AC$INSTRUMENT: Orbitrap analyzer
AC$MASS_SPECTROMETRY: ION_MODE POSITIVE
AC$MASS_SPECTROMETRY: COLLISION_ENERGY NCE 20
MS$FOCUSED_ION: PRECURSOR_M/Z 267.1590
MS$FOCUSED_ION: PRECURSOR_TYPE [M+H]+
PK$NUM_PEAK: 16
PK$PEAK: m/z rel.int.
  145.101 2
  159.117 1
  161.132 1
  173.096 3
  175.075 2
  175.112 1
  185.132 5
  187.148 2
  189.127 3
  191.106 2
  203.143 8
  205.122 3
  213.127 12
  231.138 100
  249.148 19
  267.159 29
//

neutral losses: H2O (water) to 249.148, H4O2 (two waters) to 231.138
formula: C15H22O4
name: Zedoalactone c
smiles: CC1=C2CC3C(CCC3(C)O)C(C)(O)CC2OC1=O
reported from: Curcuma zedoaria, Curcuma phaeocaulis, Curcuma aeruginosa
